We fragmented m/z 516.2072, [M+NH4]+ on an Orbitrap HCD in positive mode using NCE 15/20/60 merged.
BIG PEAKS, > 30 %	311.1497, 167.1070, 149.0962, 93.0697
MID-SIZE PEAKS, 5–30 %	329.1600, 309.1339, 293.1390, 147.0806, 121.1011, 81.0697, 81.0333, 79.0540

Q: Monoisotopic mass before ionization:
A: 498.1737
Q: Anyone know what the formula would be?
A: C23H30O12
Q: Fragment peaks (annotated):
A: 311.1497 C16H23O6+; 293.1390 C16H21O5+; 167.1070 C10H15O2+; 149.0962 C10H13O+; 121.1011 C9H13+; 93.0697 C7H9+; 81.0333 C5H5O+; 79.0540 C6H7+
Q: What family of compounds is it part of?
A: Tannins / Hydrolyzable tannins
Q: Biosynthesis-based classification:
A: Shikimates and Phenylpropanoids / Phenolic acids (C6-C1) / Gallotannins
Q: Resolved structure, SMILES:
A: CC(C)(O)C1CC=C(C(=O)OCC2OC(Oc3cc(C(=O)O)cc(O)c3O)C(O)C(O)C2O)CC1
Q: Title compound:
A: cypellocarpin A
Q: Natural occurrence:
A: Eucalyptus globulus, Eucalyptus cypellocarpa, Eucalyptus camaldulensis
